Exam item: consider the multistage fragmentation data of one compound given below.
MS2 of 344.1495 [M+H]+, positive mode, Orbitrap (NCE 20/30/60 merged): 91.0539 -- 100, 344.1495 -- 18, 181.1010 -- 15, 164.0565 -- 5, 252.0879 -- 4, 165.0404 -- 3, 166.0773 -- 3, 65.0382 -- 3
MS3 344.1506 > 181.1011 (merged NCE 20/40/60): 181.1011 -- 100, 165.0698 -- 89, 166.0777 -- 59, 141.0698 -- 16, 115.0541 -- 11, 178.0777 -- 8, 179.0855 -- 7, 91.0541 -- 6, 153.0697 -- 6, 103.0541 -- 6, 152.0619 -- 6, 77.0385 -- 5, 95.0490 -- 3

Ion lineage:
C20H18N5O+ -(C6H5N5O)-> C14H13+
FORMULA	C20H17N5O
SMILES	O=C(c1nc2ncccn2n1)N(Cc1ccccc1)Cc1ccccc1
NAME	N,N-dibenzyl[1,2,4]triazolo[1,5-a]pyrimidine-2-carboxamide
